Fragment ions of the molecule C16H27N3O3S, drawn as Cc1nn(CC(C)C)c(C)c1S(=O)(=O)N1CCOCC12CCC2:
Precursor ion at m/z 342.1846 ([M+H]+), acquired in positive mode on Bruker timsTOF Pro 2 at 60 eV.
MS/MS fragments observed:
65.0383 5 C5H5+
67.0544 6 C5H7+
80.0495 5 C5H6N+
81.0447 4
94.0658 6 C6H8N+
95.0605 36 C5H7N2+
96.0685 67 C5H8N2+
96.0807 12 C6H10N+
98.0604 5 C5H8NO+
109.0764 63 C6H9N2+
111.0559 22
128.1078 9 C7H14NO+
137.1079 13 C8H13N2+
141.0120 11 C5H5N2OS+
143.0277 4 C5H7N2OS+
152.1317 36 C9H16N2+
159.0230 100
161.0193 6
161.0382 12 C5H9N2O2S+
175.0416 6 C7H11O3S+
CCS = 178.6
